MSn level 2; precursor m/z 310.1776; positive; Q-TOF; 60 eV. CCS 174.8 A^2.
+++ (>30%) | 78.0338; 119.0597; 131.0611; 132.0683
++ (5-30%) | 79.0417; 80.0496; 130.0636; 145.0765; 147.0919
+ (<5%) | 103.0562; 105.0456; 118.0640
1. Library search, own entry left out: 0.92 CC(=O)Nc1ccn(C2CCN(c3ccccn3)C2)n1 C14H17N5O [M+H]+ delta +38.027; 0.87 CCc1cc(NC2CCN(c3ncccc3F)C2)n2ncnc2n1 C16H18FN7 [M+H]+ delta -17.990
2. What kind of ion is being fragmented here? [M+H]+
3. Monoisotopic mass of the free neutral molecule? 309.1702
4. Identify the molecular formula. C16H19N7
5. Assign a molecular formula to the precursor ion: C16H20N7+
6. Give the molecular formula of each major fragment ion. 147.0919 C9H11N2+; 145.0765 C9H9N2+; 132.0683 C8H8N2+; 131.0611 C8H7N2+; 130.0636 C9H8N+; 119.0597 C7H7N2+; 79.0417 C5H5N+; 78.0338 C5H4N+
7. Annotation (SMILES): CCc1cc(NC2CCN(c3ccccn3)C2)n2ncnc2n1
